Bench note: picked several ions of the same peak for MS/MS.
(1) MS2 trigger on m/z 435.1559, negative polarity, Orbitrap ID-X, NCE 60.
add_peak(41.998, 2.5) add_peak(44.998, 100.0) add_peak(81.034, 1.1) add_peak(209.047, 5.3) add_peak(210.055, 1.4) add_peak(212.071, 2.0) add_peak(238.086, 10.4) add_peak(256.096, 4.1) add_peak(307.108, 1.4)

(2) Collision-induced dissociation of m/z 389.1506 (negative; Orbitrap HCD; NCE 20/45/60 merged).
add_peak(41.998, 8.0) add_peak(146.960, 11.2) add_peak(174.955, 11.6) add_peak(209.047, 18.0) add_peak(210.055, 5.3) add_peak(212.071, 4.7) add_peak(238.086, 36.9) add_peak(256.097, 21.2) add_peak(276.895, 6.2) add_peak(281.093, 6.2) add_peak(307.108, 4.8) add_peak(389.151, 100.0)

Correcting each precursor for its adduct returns 390.1577 from 435.1559 as [M+HCOO]-; 390.1579 from 389.1506 as [M-H]-.
What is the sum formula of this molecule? C23H22N2O4. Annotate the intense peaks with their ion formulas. from the [M+HCOO]- precursor, 238.086 C15H12NO2-. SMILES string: c1c(C(=O)NC(C)Cc2ccco2)ccc2c1N(CC)C(=O)c1ccccc1O2. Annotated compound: 10-ETHYL-N-[1-(2-FURYL)-2-PROPANYL]-11-OXO-10,11-DIHYDRODIBENZO[B,F][1,4]OXAZEPINE-8-CARBOXAMIDE.
